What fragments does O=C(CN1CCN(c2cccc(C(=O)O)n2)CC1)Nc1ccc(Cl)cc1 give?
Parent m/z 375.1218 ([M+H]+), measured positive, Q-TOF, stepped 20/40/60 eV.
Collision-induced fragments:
78.034; 7 (C5H4N+)
93.045; 5 (C5H5N2+)
118.065; 5 (C8H8N+)
119.061; 27 (C7H7N2+)
121.077; 7 (C7H9N2+)
140.026; 4 (C7H7ClN+)
145.077; 11 (C9H9N2+)
146.074; 4
147.092; 6 (C9H11N2+)
161.095; 5
165.066; 100 (C8H9N2O2+)
174.103; 25 (C10H12N3+)
191.082; 59 (C10H11N2O2+)
220.108; 46 (C11H14N3O2+)
246.080; 6
265.145; 4 (C16H17N4+)
301.122; 10 (C16H18ClN4+)
329.117; 15 (C17H18ClN4O+)
357.111; 4 (C18H18ClN4O2+)
375.123; 99 (C18H20ClN4O3+)
Collision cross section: 192.2
